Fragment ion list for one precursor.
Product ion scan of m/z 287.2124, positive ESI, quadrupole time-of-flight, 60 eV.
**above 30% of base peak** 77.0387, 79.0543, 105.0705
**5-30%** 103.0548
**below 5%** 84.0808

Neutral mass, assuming [M+H]+: 287.2124 - 1.0073 = 286.2051 Da.
Neutral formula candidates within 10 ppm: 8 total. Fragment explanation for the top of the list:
C15H27FN2O2 -1.9 ppm, 68%
C18H26N2O +2.1 ppm, 100%
C8H24F2N8O +3.5 ppm, 51%
C11H23FN8 +7.5 ppm, 88%
Formula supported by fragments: C18H26N2O, +2.1 ppm, RDBE 7.
Fragment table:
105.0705 C8H9+, loss of C10H18N2O
103.0548 C8H7+, loss of C10H20N2O
79.0543 C6H7+, loss of C12H20N2O
77.0387 C6H5+, loss of C12H22N2O; phenyl
Our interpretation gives N-(cyclopropylmethyl)-1-{[(2-methylphenyl)methyl]amino}cyclopentane-1-carboxamide (C18H26N2O): Cc1ccccc1CNC1(C(=O)NCC2CC2)CCCC1
Alternative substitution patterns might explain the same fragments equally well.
